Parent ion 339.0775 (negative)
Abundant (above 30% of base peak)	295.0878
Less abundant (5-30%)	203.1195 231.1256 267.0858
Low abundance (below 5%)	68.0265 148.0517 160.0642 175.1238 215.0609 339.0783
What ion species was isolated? [M-H]-
Candidate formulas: C13H16N4O5S (+1.9 ppm), C11H18FN2O7P (+3.6 ppm), C7H16ClF3N6O4 (-7.6 ppm), C15H20ClF3OS (-8.2 ppm); 101 CHNOPSFCl formulas within 10 ppm
Molecular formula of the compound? C13H16N4O5S
Which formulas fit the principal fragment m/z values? 295.0878 C12H15N4O3S-
SMILES: Cc1cc(S(=O)(=O)N2CCCC(n3ccnn3)C2)oc1C(=O)O
Library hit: 3-methyl-5-{[3-(1H-1,2,3-triazol-1-yl)piperidin-1-yl]sulfonyl}furan-2-carboxylic acid
Instrument: Bruker timsTOF Pro 2
Which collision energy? 20 eV
Collision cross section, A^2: 170.3
